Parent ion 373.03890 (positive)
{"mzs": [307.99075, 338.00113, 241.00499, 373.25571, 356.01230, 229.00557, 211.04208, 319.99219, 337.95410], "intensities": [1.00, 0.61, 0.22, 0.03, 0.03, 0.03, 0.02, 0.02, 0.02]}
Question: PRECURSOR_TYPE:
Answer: [M+NH4]+
Question: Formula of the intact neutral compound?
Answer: C12H15Cl2NO5S
Question: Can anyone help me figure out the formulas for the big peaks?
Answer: 356.01230 C12H16Cl2NO5S+; 338.00113 C12H14Cl2NO4S+; 307.99075 C11H12Cl2NO3S+
Question: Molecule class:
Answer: Benzenesulfonyl compounds
Question: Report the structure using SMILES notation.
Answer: c1cc(C(O)C(CO)NC(=O)C(Cl)Cl)ccc1S(C)(=O)=O
Question: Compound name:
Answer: thiamphenicol
Question: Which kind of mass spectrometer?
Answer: Orbitrap ID-X
Question: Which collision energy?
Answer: NCE 20%
